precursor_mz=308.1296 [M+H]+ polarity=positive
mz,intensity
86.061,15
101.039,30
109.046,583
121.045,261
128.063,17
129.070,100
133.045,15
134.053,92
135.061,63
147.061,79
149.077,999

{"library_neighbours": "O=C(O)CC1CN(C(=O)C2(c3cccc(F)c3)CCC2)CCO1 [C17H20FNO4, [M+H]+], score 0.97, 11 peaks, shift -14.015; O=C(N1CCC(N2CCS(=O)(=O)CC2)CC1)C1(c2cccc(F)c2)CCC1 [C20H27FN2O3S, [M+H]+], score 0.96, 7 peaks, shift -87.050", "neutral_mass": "307.1220", "formula": "C16H18FNO4", "fragments": "149.077 C10H10F+, 121.045 C8H6F+, 109.046 C7H6F+", "groups": "carboxylic acid, amide, benzene ring, morpholine, aryl fluoride", "smiles": "O=C(O)C1CN(C(=O)C2(c3cccc(F)c3)CCC2)CCO1", "instrument": "Bruker timsTOF Pro 2", "collision_energy": "40 eV", "ccs": "163.0"}
